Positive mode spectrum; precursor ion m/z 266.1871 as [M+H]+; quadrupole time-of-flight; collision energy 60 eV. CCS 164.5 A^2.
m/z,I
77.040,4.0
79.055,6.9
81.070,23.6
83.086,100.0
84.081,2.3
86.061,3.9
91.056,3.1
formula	C14H23N3O2
smiles	CCc1onc(C)c1NC(=O)N(C)CC1CCCC1
